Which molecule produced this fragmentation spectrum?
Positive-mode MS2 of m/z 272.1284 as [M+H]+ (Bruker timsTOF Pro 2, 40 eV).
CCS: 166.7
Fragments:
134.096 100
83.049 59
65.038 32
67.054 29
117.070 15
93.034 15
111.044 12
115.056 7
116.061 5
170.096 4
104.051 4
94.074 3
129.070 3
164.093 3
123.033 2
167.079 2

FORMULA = C16H17NO3
SMILES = O=C(O)C12CC(C(=O)NC3(c4ccccc4)CC3)(C1)C2
